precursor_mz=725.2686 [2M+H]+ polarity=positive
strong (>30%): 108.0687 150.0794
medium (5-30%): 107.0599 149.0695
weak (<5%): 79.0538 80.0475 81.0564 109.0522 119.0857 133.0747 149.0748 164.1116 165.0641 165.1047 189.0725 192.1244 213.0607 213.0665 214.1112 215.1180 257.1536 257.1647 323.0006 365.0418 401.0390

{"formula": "C18H22N2O4S", "precursor_ion": "C36H45N4O8S2+", "smiles": "COc1ccc(C(C)C)cc1S(=O)(=O)Nc1ccc(NC(C)=O)cc1", "name": "N-{4-[2-methoxy-5-(propan-2-yl)benzenesulfonamido]phenyl}acetamide", "instrument": "Bruker timsTOF Pro 2", "collision_energy": "60 eV", "ccs": "274.4"}
